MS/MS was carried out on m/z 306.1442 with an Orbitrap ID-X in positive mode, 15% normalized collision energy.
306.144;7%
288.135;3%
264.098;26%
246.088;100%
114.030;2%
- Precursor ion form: [M+H]+
- Proposed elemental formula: C15H19N3O4
- What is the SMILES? COc1ccccc1C(O)Cn1cnc(C(=O)OC(C)C)n1
